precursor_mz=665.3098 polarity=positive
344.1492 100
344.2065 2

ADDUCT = [2M+Na]+
FORMULA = C15H20FN5O2
FRAGMENTS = 344.1492 C15H20FN5NaO2+
INSTRUMENT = Bruker timsTOF Pro 2
COLLISION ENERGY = 20/40/60 eV combined
CCS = 289.7
